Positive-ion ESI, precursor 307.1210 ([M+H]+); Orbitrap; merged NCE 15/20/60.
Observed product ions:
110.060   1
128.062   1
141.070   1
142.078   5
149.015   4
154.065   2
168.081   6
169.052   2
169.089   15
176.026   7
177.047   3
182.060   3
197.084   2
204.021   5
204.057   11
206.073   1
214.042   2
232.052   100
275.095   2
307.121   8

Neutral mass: 306.1135
Best-matching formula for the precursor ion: C16H20ClN2O2+
For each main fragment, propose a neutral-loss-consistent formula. 232.052 C13H11ClNO+; 204.057 C12H11ClN+; 169.089 C12H11N+
What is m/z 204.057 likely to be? C12H11ClN+
Determine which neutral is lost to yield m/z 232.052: C3H9NO
Best-fit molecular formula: C16H19ClN2O2
IHD? 8
Substructures: amide; methoxy; benzene ring; aryl chloride
Putative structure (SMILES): CCn1cc(-c2ccc(Cl)cc2)cc1C(=O)NCCOC
